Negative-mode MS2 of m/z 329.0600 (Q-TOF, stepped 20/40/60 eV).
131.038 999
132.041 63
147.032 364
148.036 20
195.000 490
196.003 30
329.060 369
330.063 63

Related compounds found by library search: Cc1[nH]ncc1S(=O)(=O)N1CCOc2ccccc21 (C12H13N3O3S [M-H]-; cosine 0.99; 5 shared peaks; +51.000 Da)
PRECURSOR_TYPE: [M-H]-
State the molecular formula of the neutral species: C16H14N2O4S
Structure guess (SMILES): O=C1Cc2cc(S(=O)(=O)N3CCOc4ccccc43)ccc2N1
